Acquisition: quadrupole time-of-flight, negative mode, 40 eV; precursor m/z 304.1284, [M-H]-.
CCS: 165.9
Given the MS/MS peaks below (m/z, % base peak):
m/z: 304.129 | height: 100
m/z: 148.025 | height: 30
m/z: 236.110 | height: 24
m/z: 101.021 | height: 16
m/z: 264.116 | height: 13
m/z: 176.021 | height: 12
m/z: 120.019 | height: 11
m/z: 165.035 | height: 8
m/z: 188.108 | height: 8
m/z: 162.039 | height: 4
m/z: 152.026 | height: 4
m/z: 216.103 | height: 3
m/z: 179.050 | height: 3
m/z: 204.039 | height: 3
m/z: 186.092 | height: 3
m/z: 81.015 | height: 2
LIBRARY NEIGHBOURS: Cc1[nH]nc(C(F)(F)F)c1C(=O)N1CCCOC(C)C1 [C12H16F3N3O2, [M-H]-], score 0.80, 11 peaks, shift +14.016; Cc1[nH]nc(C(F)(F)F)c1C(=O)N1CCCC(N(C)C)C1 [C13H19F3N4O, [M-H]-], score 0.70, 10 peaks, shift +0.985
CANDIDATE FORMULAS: C14H22F2NO2P (+0.2 ppm), C13H18F3N3O2 (+1.9 ppm), C16H17F2N3O (+5.6 ppm), C10H19N5O6 (+7.0 ppm); 26 CHNOPSFCl formulas within 10 ppm
FORMULA: C13H18F3N3O2
SMILES: c1(C(F)(F)F)n[nH]c(C)c1C(=O)N1CCOC(CCC)C1
